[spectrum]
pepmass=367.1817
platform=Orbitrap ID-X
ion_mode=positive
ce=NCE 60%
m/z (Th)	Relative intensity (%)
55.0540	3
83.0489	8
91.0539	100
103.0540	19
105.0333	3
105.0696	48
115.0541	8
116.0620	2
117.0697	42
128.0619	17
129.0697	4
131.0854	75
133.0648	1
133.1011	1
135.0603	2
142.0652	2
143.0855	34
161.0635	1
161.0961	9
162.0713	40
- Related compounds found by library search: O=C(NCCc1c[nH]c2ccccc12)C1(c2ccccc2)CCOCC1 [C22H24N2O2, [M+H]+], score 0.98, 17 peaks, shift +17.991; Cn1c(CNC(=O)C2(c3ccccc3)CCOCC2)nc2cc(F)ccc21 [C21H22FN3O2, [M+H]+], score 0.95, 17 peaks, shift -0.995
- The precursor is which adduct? [M+H]+
- Which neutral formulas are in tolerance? C22H23FN2O2 (+0.2 ppm), C12H21F3N8O2 (+1.3 ppm), C10H26F3N6O3P (-3.2 ppm); 33 CHNOPSFCl formulas within 5 ppm
- what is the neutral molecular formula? C22H23FN2O2
- Peak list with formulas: 162.0713 C10H9FN+; 143.0855 C11H11+; 131.0854 C10H11+; 128.0619 C10H8+; 117.0697 C9H9+; 105.0696 C8H9+; 103.0540 C8H7+; 91.0539 C7H7+
- Candidate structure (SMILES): O=C(NCCc1c[nH]c2ccc(F)cc12)C1(c2ccccc2)CCOCC1
